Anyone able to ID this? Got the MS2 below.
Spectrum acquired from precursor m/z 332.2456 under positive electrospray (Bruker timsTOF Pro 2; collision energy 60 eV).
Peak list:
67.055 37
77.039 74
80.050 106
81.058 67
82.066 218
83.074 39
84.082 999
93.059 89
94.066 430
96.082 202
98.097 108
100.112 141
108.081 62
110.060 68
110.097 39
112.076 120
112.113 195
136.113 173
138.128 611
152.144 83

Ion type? [M+H]+. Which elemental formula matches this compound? C18H29N5O. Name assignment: 1-[3-(azepan-1-yl)piperidin-1-yl]-2-(4-cyclopropyl-1H-1,2,3-triazol-1-yl)ethan-1-one. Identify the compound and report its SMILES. N1(C(=O)Cn2cc(C3CC3)nn2)CCCC(N2CCCCCC2)C1.
